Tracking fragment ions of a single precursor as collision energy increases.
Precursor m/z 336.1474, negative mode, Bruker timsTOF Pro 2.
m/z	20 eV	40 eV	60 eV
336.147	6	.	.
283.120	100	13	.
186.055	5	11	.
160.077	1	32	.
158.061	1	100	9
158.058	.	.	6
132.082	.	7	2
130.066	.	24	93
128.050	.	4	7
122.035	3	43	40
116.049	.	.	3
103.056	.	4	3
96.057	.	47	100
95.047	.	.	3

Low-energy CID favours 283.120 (C15H15N4O2-), whereas high-energy CID favours 96.057 (C4H6N3-).
{"adduct": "[M-H]-", "fragments": "283.120 C15H15N4O2-, 186.055 C11H8NO2-, 160.077 C10H10NO-, 158.061 C10H8NO-, 130.066 C9H8N-, 122.035 C5H4N3O-, 96.057 C4H6N3-", "formula": "C18H19N5O2", "smiles": "Cc1cc(NC(=O)C2CC(=O)N(C)c3ccccc32)nn1CCC#N"}
